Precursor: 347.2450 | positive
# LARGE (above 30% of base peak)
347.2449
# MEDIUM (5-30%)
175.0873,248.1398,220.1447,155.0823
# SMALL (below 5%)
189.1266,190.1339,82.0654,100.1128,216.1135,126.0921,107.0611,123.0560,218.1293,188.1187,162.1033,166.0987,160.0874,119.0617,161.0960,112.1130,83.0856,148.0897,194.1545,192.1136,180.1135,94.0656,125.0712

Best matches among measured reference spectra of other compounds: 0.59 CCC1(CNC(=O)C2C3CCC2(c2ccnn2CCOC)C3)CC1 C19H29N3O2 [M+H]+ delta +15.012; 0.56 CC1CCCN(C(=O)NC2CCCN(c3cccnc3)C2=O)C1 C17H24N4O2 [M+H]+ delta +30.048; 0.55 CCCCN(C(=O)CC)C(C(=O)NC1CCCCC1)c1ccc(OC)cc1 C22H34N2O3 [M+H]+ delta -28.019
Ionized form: [M+H]+
Neutral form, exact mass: 346.2369
What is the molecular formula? C19H30N4O2
What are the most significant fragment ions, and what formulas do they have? 248.1398 C13H18N3O2+; 220.1447 C12H18N3O+; 216.1135 C12H14N3O+; 190.1339 C11H16N3+; 175.0873 C10H11N2O+; 100.1128 C6H14N+; 82.0654 C5H8N+
Give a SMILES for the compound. CC1CCN(C(=O)C2CCCN(c3cc(C)nc(COC)n3)C2)CC1
MS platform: Bruker timsTOF Pro 2
Which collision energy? 20/40/60 eV combined
Collision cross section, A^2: 190.5
